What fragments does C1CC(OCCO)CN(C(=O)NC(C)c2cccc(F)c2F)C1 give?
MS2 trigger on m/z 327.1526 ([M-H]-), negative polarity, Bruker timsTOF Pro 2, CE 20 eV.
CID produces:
strong (>30%): 162.0364 [C9H5FNO-] 182.0419 [C9H6F2NO-] 265.1167 [C14H15F2N2O-] 327.1540 [C16H21F2N2O3-]
medium (5-30%): 82.0665 [C5H8N-] 113.0198 [C6H3F2-] 151.0876 [C8H11N2O-] 245.1107 [C11H15F2N2O2-] 307.1465 [C16H20FN2O3-]
weak (<5%): 137.0409 213.1251 [C10H17N2O3-] 263.1203 [C14H16FN2O2-]
CCS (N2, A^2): 174.8
